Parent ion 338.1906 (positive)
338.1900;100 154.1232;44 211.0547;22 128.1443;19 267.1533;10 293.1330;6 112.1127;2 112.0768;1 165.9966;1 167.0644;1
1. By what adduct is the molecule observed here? [M+H]+
2. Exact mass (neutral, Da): 337.1824
3. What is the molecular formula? C17H27N3O2S
4. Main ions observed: 293.1330 C15H21N2O2S+, 267.1533 C14H23N2OS+, 154.1232 C9H16NO+, 128.1443 C8H18N+
5. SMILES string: CCNC(=O)c1cc(NC(=O)N2CCC(C(C)C)CC2)c(C)s1
6. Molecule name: N-[5-(ethylcarbamoyl)-2-methylthiophen-3-yl]-4-(propan-2-yl)piperidine-1-carboxamide
7. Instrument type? Bruker timsTOF Pro 2
8. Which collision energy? 20 eV
9. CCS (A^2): 191.1
